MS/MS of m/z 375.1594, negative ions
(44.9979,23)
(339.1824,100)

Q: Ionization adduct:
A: [M+Cl]-
Q: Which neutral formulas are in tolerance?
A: C19H24N4O2 (+0.2 ppm), C15H29FO7 (+0.8 ppm), C12H24N10S (-1.8 ppm), C14H27F3N4S (-2.5 ppm), C14H24F4N4O (+4.0 ppm); 19 CHNOPSFCl formulas within 5 ppm
Q: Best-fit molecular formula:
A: C19H24N4O2
Q: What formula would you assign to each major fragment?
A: 339.1824 C19H23N4O2-
Q: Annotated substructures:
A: amide; pyridine; imidazole
Q: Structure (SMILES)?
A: O=C(COC1CCCCC1)N1CCc2[nH]cnc2C1c1cccnc1
Q: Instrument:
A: Orbitrap ID-X
Q: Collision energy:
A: NCE 20
